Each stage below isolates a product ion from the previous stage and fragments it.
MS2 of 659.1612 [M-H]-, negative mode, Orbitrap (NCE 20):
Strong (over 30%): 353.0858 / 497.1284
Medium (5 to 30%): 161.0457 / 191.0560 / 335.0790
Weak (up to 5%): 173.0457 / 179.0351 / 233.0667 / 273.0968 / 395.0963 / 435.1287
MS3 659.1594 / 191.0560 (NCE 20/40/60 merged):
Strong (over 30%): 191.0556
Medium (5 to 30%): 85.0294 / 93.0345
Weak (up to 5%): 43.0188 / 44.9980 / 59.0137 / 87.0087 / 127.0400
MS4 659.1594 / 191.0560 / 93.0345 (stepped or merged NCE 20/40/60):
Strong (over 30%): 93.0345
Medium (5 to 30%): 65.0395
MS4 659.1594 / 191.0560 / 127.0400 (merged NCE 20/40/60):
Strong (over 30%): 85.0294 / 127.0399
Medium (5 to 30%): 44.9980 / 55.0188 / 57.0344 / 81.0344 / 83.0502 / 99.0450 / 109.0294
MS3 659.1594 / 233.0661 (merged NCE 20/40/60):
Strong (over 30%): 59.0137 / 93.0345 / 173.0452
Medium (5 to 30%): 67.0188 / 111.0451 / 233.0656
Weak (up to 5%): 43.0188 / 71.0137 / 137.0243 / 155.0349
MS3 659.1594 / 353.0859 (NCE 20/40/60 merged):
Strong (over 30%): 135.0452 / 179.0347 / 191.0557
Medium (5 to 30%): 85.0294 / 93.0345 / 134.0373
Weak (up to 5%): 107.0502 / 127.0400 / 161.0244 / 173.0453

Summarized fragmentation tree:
C31H31O16-, minus C22H18O9 gives C9H13O7-
C31H31O16-, minus C15H14O7 gives C16H17O9-
- Identify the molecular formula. C31H32O16
- Elucidated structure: c1(O)ccc(C=CC(=O)OC2CC(O)(C(=O)O)CC(OC(=O)C=Cc3ccc(O)c(O)c3)C2OC(=O)CC(C)(O)CC(=O)O)cc1O
